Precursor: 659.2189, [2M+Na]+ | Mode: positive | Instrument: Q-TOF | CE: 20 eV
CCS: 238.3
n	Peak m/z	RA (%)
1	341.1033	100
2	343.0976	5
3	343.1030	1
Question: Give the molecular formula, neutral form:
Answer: C15H18N4O2S
Question: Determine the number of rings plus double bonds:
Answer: 9
